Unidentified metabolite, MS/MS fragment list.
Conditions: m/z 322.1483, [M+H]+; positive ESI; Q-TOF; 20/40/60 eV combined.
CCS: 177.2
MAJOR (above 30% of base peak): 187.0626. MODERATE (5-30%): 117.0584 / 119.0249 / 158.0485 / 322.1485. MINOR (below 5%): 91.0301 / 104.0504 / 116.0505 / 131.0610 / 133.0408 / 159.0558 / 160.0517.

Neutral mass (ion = [M+H]+): 322.1483 - 1.0073 = 321.1410 Da.
10 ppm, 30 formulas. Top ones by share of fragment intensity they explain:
C15H17F2N5O +2.8 ppm, 100%
C10H17F6N5 +6.9 ppm, 91%
C14H19N5O4 -8.3 ppm, 100%
On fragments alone C15H17F2N5O and C14H19N5O4 are a draw. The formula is C15H17F2N5O (+2.8 ppm, RDBE 9).
Diagnostic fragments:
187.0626 C9H7N4O+, loss of C6H11F2N
160.0517 C8H6N3O+, loss of C7H12F2N2
159.0558 C9H7N2O+, loss of C6H11F2N3
133.0408 C7H5N2O+, loss of C8H13F2N3
119.0249 C6H3N2O+, loss of C9H15F2N3
The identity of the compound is CC1CN(C(=O)Nc2ccc(-n3cccn3)nc2)CCC1(F)F, formula C15H17F2N5O.
